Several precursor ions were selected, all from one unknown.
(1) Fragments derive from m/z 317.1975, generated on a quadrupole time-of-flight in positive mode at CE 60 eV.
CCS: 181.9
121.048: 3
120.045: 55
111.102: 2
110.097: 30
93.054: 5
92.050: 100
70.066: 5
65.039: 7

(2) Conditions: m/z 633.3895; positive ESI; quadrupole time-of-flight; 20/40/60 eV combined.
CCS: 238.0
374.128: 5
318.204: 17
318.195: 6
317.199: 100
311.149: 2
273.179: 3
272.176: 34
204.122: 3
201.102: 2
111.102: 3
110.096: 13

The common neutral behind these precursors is 316.1902 from 317.1975 as [M+H]+; 316.1911 from 633.3895 as [2M+H]+.
{"formula": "C17H24N4O2", "fragments": "from the [2M+H]+ precursor, 317.199 C17H25N4O2+; 272.176 C16H22N3O+; 110.096 C7H12N+", "smiles": "Cc1ccncc1C(=O)N1CCC(N2CCCC2C(N)=O)CC1", "name": "1-[1-(4-methylpyridine-3-carbonyl)piperidin-4-yl]pyrrolidine-2-carboxamide"}
